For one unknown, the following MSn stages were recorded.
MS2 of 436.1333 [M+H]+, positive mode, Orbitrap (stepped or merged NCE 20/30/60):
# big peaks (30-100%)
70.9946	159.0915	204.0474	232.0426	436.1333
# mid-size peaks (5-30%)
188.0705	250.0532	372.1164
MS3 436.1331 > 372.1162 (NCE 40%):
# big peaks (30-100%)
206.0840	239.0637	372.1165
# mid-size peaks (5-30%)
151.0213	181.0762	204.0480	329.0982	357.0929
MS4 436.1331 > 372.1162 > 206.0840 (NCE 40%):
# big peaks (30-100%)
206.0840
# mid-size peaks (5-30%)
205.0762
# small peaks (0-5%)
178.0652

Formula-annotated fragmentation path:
C23H22N3O4S+ -(CH4O3)-> C22H18N3OS+
{"formula": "C23H21N3O4S", "smiles": "COc1cccc(-c2nc(CC(=O)NC(Cc3c[nH]c4ccccc34)C(=O)O)cs2)c1"}
